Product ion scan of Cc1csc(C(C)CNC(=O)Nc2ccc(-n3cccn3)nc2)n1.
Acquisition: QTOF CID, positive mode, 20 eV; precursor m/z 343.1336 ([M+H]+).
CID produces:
128.053, 5; 140.053, 4; 157.080, 36; 183.059, 9; 187.062, 100
